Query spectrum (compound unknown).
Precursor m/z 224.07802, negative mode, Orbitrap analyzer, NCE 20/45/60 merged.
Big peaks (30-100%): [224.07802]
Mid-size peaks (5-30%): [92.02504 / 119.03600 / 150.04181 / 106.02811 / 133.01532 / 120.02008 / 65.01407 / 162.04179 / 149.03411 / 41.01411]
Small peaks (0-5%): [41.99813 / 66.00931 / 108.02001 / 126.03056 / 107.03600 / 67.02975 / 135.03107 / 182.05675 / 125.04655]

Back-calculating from [M-H]-, 224.07802 + 1.0073 yields a neutral mass of 225.0853 Da.
5 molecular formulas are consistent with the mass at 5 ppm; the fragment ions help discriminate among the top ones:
C8H19NO2S2 -1.9 ppm, 18%
C6H13F2N5S -3.0 ppm, 16%
C8H14ClF2N3 +3.8 ppm, 6%
C8H11N5O3 -4.0 ppm, 100%
C8H19NO2S2 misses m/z 119.03600; C8H11N5O3 gets it as C5H3N4-.
We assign C8H11N5O3, which fits the MS/MS peaks best (-4.0 ppm; RDBE = 6).
Assign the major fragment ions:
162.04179 C6H4N5O-, loss of C2H6O2
150.04181 C5H4N5O-, loss of C3H6O2
149.03411 C5H3N5O-, loss of C3H7O2
133.01532 C5HN4O-, loss of C3H9NO2
120.02008 C5H2N3O-, loss of C3H8N2O2
119.03600 C5H3N4-, loss of C3H7NO3
106.02811 C4H2N4-, loss of C4H8NO3
Each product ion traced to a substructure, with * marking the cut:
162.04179 *Cn1cnc2c(=O)nc(N)[nH]c21
150.04181 *n1cnc2c(=O)nc(N)[nH]c21
149.03411 *n1cnc2c(=O)nc(N)[nH]c21
133.01532 *c1nc(=O)c2ncn(*)c2[nH]1
Natural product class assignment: Alkaloids / Pseudoalkaloids / pteridine alkaloids
Natural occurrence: Epicoccum nigrum
Final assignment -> acyclovir, C8H11N5O3, Nc1nc(=O)c2ncn(COCCO)c2[nH]1
